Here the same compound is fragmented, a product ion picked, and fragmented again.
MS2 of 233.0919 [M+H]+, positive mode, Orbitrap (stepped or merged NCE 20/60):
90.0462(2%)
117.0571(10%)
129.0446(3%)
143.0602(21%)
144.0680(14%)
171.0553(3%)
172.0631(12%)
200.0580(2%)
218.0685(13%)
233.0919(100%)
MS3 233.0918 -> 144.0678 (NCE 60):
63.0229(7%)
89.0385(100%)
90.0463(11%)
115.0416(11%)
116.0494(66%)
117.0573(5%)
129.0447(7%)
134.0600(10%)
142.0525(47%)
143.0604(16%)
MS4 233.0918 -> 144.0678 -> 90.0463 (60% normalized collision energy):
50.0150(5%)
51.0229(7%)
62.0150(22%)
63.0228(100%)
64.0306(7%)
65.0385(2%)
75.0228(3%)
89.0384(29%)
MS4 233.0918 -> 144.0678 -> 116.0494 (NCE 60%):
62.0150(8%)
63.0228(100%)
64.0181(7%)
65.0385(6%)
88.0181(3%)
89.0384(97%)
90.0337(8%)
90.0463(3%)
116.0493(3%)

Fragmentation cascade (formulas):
C12H13N2O3+ -(C3H5O3)-> C9H8N2+ -(C2H2N2)-> C7H6+
C12H13N2O3+ -(C3H5O3)-> C9H8N2+ -(CH2N)-> C8H6N+
- Identify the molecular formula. C12H12N2O3
- Elucidated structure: COc1ccc(C)cc1-n1cnc(C(=O)O)c1
- Name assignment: 1-(2-methoxy-5-methylphenyl)-1H-imidazole-4-carboxylic acid
